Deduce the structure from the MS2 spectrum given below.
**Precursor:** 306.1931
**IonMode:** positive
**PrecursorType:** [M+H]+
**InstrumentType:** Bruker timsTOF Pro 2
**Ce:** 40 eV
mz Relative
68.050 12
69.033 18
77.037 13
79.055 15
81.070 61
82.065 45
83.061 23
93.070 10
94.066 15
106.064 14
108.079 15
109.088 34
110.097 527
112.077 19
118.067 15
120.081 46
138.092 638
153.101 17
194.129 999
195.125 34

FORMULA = C15H23N5O2
NAME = 4-(3-methyl-1,2,4-oxadiazol-5-yl)-1-{1-[3-(propan-2-yl)-1,2,4-oxadiazol-5-yl]ethyl}piperidine
SMILES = c1(C(C)C)noc(C(C)N2CCC(c3nc(C)no3)CC2)n1
